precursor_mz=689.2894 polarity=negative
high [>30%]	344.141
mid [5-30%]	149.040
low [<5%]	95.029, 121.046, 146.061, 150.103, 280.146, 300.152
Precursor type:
[2M-H]-
If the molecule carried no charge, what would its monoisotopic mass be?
345.1489
Molecular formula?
C18H20FN3O3
Major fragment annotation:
344.141 C18H19FN3O3-, 300.152 C17H19FN3O-, 149.040 C9H6FO-
What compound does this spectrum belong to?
1-{1-[3-(2-fluorophenyl)propanoyl]piperidin-4-yl}-1H-pyrazole-4-carboxylic acid
Structure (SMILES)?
O=C(O)c1cnn(C2CCN(C(=O)CCc3ccccc3F)CC2)c1
Instrument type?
Bruker timsTOF Pro 2
Energy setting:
stepped 20/40/60 eV
CCS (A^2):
258.7
